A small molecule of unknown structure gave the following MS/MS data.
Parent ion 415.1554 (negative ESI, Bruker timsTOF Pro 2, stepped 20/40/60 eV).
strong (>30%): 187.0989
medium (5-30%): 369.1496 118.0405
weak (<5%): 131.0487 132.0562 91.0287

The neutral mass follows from [M+HCOO]- as 415.1554 - 44.9982 = 370.1572 Da.
82 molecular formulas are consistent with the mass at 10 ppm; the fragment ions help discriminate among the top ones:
C18H22N6OS -1.0 ppm, 100%
C19H28Cl2N2O -1.8 ppm, 100%
C15H20F2N6O3 +1.9 ppm, 100%
C17H26N2O5S +2.6 ppm, 100%
Coverage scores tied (C18H22N6OS, C19H28Cl2N2O); formula set to C18H22N6OS (-1.0 ppm, RDBE 11).
Assign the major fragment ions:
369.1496 C18H21N6OS-, loss of formic acid from the adduct (CH2O2)
187.0989 C10H11N4-, loss of C9H12N2O3S
118.0405 C6H4N3-, loss of C13H19N3O3S
Bond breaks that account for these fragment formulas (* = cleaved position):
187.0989 *N1CCN(c2ccc(C#N)cn2)CC1
118.0405 *N(*)c1ccc(C#N)cn1
Annotated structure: 4-(5-cyanopyridin-2-yl)-N-[2-(5-methyl-1,3-thiazol-2-yl)propyl]piperazine-1-carboxamide (C18H22N6OS), Cc1cnc(C(C)CNC(=O)N2CCN(c3ccc(C#N)cn3)CC2)s1
